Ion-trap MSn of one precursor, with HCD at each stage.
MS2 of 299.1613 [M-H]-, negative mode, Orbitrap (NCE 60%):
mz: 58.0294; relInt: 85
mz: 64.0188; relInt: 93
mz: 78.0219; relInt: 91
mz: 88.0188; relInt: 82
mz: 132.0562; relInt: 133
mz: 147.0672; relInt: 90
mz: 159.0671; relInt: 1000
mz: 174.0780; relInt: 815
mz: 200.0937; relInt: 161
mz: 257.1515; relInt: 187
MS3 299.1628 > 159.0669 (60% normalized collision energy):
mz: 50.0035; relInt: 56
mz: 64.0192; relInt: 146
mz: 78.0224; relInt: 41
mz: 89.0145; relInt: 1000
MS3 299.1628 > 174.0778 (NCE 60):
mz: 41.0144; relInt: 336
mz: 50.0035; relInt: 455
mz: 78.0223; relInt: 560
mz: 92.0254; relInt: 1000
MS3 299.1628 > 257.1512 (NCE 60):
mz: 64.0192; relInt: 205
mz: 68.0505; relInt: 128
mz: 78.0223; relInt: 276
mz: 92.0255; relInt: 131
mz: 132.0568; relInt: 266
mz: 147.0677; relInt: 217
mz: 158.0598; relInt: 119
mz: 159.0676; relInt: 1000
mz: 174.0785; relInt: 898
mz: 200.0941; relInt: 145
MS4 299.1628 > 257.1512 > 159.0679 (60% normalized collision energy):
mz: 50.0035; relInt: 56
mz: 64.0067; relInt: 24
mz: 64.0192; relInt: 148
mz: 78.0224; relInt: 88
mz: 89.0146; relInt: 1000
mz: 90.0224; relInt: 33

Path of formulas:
C15H19N6O- -(C7H12N2O)-> C8H7N4-
C15H19N6O- -(C7H11NO)-> C8H8N5-
C15H19N6O- -(C2H2O)-> C13H17N6- -(C5H10N2)-> C8H7N4-
1. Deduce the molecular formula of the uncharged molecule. C15H20N6O
2. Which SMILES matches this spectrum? CC(=O)N1CCC(Nc2ccc3nnc(C4CC4)n3n2)CC1
